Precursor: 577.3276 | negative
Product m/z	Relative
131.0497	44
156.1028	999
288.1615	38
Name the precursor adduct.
[2M-H]-
Molecular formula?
C17H23NO3
Exercise: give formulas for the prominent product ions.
288.1615 C17H22NO3-, 156.1028 C8H14NO2-, 131.0497 C9H7O-
What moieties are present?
carboxylic acid; amide; benzene ring; piperidine
Report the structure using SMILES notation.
O=C(Cc1cccc(C)c1)N1CCCC(CCC(=O)O)C1
Which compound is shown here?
3-{1-[2-(3-methylphenyl)acetyl]piperidin-3-yl}propanoic acid
Instrument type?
Bruker timsTOF Pro 2
CE:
60 eV
CCS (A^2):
237.4
